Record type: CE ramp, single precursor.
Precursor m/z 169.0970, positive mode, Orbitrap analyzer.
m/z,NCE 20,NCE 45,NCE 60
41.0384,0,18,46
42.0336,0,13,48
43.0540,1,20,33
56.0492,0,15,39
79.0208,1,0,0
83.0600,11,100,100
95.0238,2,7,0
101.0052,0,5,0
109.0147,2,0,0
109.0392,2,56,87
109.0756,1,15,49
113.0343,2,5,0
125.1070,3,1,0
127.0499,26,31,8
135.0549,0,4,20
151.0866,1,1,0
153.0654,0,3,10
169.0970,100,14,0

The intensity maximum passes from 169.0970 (C8H13N2O2+) at low energy to 83.0600 (C4H7N2+) at high energy.
adduct	[M+H]+
formula	C8H12N2O2
smiles	Cc1[nH]nc(C(C)C)c1C(=O)O
